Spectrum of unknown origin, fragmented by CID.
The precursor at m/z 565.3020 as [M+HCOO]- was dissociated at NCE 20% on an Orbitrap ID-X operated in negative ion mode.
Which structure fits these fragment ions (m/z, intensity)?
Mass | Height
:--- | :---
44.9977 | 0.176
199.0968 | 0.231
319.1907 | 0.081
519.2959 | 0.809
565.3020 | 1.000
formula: C29H44O8
smiles: CC1OC(=O)C(C)C1CC(O)C(C)(O)C1CCC2(O)C3=CC(=O)C4CC(O)C(O)CC4(C)C3CCC12C
name: Cyasterone
main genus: Ajuga
